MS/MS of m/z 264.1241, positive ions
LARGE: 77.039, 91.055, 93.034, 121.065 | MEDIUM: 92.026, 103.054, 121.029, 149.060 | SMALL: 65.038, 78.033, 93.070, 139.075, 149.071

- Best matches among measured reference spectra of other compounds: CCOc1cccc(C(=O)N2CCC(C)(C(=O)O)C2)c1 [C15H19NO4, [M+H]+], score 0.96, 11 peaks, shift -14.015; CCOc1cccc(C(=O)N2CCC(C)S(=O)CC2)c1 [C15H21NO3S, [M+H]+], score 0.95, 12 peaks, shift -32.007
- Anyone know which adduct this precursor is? [M+H]+
- Formula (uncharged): C14H17NO4
- Neutral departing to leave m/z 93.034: C8H13NO3
- Which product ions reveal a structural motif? 77.039 = phenyl
- In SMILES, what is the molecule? C(=O)(O)C1CCN(C(=O)c2cccc(OCC)c2)C1
- Instrument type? Bruker timsTOF Pro 2
- CE: 60 eV
